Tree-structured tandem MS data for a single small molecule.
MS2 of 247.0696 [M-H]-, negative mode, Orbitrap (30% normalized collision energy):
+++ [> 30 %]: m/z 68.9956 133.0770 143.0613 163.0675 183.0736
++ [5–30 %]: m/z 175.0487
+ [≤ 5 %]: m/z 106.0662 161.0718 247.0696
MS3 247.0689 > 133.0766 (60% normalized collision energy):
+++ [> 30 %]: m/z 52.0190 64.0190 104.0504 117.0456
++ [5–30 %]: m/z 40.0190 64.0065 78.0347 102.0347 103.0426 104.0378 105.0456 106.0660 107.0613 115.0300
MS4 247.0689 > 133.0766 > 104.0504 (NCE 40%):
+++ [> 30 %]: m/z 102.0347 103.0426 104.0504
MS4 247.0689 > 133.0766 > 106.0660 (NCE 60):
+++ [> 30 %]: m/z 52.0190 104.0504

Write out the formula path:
C10H10F3N2O2- -(C2HF3O2)-> C8H9N2- -(CH3N)-> C7H6N-
C10H10F3N2O2- -(C2HF3O2)-> C8H9N2- -(CHN)-> C7H8N-
Question: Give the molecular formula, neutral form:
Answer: C10H11F3N2O2
Question: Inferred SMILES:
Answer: CC(C(=O)O)n1nc(C(F)(F)F)c2c1CCC2
